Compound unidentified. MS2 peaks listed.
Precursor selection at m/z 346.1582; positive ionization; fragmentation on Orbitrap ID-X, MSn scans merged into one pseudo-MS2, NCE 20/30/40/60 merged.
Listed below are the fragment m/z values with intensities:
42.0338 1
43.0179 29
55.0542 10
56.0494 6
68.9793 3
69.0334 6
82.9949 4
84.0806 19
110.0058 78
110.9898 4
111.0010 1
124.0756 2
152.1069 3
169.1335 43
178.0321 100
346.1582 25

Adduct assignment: [M+H]+
Neutral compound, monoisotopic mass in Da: 345.1511
Q: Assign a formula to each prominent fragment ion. 178.0321 C9H8NOS+; 169.1335 C9H17N2O+; 84.0806 C5H10N+; 55.0542 C4H7+; 43.0179 C2H3O+
Assign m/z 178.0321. C9H8NOS+
Determine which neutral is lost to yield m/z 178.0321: C9H16N2O
What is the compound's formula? C18H23N3O2S
What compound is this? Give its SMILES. Cc1oc(-c2ccsc2)nc1CN1CCC(N2CCCC2=O)CC1
